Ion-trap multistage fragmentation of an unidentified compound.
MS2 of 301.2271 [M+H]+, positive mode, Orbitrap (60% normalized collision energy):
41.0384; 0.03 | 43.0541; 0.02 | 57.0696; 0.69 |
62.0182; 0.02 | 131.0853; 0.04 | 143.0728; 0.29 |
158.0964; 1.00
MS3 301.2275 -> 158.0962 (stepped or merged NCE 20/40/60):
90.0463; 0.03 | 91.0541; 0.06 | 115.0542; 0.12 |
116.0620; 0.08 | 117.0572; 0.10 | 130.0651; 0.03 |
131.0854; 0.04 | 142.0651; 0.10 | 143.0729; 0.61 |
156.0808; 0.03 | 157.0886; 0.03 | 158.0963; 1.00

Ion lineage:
C19H29N2O+ -(C8H17NO)-> C11H12N+
Q: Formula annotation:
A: C19H28N2O
Q: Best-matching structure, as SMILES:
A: CCCC(CCC)C(=O)NCCc1c[nH]c2ccc(C)cc12
